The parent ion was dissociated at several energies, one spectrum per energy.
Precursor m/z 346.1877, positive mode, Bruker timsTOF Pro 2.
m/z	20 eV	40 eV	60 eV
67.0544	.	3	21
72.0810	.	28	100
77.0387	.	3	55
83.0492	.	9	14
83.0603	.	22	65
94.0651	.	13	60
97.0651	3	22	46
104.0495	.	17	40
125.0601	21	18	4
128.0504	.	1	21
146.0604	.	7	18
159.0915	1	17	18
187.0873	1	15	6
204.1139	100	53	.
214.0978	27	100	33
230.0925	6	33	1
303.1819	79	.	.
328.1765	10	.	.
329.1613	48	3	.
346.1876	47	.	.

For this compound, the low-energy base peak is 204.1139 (C11H14N3O+) and the high-energy base peak is 72.0810 (C4H10N+).
{"adduct": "[M+H]+", "fragments": "329.1613 C17H21N4O3+; 328.1765 C17H22N5O2+; 303.1819 C16H23N4O2+; 230.0925 C12H12N3O2+; 214.0978 C12H12N3O+; 204.1139 C11H14N3O+; 187.0873 C11H11N2O+; 159.0915 C10H11N2+", "formula": "C17H23N5O3", "smiles": "Cc1c(NC(=O)C(NC(N)=O)C(C)C)c(=O)n(-c2ccccc2)n1C"}
